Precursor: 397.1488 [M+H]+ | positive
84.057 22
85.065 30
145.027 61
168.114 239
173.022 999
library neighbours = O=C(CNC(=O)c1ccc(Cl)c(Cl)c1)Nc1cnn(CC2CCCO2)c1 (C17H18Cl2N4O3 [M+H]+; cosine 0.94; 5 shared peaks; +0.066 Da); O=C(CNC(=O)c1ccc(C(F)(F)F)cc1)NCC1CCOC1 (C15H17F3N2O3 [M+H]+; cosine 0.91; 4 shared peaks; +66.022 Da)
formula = C18H19F3N4O3
precursor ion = C18H20F3N4O3+
rdbe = 10
groups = amide, benzene ring, pyrazole, trifluoromethyl
smiles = O=C(CNC(=O)c1ccccc1C(F)(F)F)Nc1cnn(CC2CCCO2)c1
instrument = Bruker timsTOF Pro 2
collision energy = 40 eV
ccs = 191.8
